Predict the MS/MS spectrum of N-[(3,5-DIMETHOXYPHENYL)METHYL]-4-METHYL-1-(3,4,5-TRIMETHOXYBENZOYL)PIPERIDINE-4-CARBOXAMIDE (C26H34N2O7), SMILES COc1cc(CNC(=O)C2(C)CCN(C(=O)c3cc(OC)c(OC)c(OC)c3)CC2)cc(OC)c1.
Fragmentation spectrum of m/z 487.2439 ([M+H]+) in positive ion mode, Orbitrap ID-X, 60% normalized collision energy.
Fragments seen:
```
195.0652; 100.0 C10H11O4+
152.0468; 17.4 C8H8O3+
139.0754; 14.0 C8H11O2+
167.0704; 9.9 C9H11O3+
124.0519; 6.8 C7H8O2+
185.0809; 6.5
79.0542; 6.2 C6H7+
109.0648; 5.2 C7H9O+
122.0362; 3.6 C7H6O2+
151.0754; 3.5 C9H11O2+
81.0698; 3.5 C6H9+
95.0491; 2.6 C6H7O+
81.0335; 2.5 C5H5O+
96.0569; 2.4 C6H8O+
```
